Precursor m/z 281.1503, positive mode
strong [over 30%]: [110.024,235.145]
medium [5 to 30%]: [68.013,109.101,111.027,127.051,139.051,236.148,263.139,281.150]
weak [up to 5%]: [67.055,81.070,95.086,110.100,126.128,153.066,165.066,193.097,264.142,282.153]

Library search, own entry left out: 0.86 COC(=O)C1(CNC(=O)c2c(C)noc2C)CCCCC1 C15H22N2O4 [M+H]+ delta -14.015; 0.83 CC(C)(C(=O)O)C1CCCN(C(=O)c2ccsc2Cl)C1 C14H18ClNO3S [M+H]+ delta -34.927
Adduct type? [M+H]+
Which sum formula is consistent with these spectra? C14H20N2O4
Which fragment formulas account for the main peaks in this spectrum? 263.139 C14H19N2O3+, 235.145 C13H19N2O2+, 153.066 C7H9N2O2+, 139.051 C6H7N2O2+, 127.051 C5H7N2O2+, 110.024 C5H4NO2+, 109.101 C8H13+, 68.013 C3H2NO+
What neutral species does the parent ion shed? H2O (water) to 263.139, CH2O2 (formic acid (or H2O + CO)) to 235.145
Equivalents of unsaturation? 6
Deduced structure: Cc1ocnc1C(=O)N1CCCC(C(C)(C)C(=O)O)C1
MS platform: Bruker timsTOF Pro 2
Energy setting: 20/40/60 eV combined
CCS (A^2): 159.0
